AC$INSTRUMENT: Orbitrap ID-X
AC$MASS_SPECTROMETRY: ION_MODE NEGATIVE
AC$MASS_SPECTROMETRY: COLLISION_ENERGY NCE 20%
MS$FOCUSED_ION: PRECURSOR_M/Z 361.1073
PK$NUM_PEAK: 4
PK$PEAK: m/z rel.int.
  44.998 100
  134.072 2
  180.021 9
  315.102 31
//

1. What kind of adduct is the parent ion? [M+HCOO]-
2. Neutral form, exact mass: 316.1091
3. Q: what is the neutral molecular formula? C16H17ClN4O
4. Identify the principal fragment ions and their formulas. 315.102 C16H16ClN4O-; 180.021 C9H7ClNO-
5. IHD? 10
6. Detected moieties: urea, benzene ring, aryl chloride
7. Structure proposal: CC(NC(=O)N1CCc2nccnc2C1)c1cccc(Cl)c1
